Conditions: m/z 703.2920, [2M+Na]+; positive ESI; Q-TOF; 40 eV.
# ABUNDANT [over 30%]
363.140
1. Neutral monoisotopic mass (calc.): 340.1511
2. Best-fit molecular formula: C16H19F3N4O
